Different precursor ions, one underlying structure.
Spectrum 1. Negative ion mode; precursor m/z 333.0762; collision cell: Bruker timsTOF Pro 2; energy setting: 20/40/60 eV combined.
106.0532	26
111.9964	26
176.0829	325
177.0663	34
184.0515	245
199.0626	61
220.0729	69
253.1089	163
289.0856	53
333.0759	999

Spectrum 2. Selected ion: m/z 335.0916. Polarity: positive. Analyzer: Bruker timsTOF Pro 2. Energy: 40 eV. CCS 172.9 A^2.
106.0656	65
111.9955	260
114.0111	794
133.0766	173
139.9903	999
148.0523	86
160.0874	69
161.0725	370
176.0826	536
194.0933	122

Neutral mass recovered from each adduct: 334.0835 from 333.0762 as [M-H]-; 334.0843 from 335.0916 as [M+H]+.
What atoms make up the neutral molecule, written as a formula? C15H15ClN4O3. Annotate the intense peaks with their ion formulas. from the [M+H]+ precursor, 176.0826 C9H10N3O+, 139.9903 C6H3ClNO+, 133.0766 C8H9N2+, 114.0111 C5H5ClN+, 111.9955 C5H3ClN+. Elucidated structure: O=C(O)c1cn[nH]c1C1CCCCN1C(=O)c1ccncc1Cl.
